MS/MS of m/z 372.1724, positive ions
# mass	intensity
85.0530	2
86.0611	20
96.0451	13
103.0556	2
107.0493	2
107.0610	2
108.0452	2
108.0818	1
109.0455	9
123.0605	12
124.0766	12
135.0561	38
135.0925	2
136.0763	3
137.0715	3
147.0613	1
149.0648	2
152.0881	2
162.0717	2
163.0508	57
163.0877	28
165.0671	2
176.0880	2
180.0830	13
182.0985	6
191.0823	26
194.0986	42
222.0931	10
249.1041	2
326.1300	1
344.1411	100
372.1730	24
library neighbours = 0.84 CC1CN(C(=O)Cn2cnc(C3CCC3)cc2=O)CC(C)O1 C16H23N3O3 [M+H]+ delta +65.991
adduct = [M+H]+
formula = C20H22FN3O3
neutral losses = C2H4 (ethylene) to 344.1411
diagnostic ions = 109.0455 = fluorobenzyl
rdbe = 11
groups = amide, benzene ring, morpholine, pyrimidine, aryl fluoride
smiles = O=C(Cn1cnc(C2CCC2)cc1=O)N1CCOC(c2ccc(F)cc2)C1
instrument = Bruker timsTOF Pro 2
collision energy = 40 eV
ccs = 195.8
